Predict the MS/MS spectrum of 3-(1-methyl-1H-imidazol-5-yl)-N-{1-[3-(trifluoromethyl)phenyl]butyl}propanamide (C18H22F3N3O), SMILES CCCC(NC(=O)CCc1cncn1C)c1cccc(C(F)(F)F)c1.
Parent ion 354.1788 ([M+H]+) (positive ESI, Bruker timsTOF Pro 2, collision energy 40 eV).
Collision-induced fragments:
| mass/charge | Intensity | Annotation |
| ---: | ---: | ---: |
| 354.1793 | 67 | C18H23F3N3O+ |
| 334.1731 | 43 | C18H22F2N3O+ |
| 314.1671 | 24 | C18H21FN3O+ |
| 159.0427 | 100 | C8H6F3+ |
| 154.0985 | 48 | C7H12N3O+ |
| 110.0845 | 24 | C6H10N2+ |
| 109.0768 | 29 |  |
| 95.0612 | 49 |  |
CCS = 177.5
